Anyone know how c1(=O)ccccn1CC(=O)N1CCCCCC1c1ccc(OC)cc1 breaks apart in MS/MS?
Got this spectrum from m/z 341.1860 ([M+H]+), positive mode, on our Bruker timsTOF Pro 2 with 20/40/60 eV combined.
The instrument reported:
> 30 %:
136.041 [C7H6NO2+] / 108.045 [C6H6NO+]
5–30 %:
80.051 [C5H6N+]
≤ 5 %:
206.154 [C13H20NO+] / 121.066 [C8H9O+] / 78.036 [C5H4N+]
Collision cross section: 177.0
